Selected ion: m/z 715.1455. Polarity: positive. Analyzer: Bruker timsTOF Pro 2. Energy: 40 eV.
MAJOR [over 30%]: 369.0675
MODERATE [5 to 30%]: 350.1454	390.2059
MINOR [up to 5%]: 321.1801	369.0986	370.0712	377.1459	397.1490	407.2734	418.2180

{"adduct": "[2M+Na]+", "neutral_mass": "346.0787", "formula": "C17H15FN2O3S"}
